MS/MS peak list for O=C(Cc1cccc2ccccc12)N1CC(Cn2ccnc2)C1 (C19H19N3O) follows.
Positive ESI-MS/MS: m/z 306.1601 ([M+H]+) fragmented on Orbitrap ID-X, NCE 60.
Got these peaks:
strong (>30%): 141.0695 [C11H9+] 70.0648 [C4H8N+]
medium (5-30%): 121.0757 [C7H9N2+] 109.0757 [C6H9N2+] 69.0444 [C3H5N2+] 81.0444 [C4H5N2+]
weak (<5%): 106.0522 [C6H6N2+] 119.0601 [C7H7N2+] 139.0864 107.0600 [C6H7N2+] 138.1022 [C7H12N3+] 41.0385 [C3H5+]
